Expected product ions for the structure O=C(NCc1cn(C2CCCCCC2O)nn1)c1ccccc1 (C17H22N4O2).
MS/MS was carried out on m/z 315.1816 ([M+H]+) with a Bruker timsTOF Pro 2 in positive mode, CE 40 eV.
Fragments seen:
122.0604,3%[C7H8NO+] 105.0340,100%[C7H5O+] 104.0503,2%[C7H6N+] 95.0862,9%[C7H11+] 93.0705,2%[C7H9+] 91.0547,2% 79.0550,2%[C6H7+] 77.0392,20%[C6H5+]
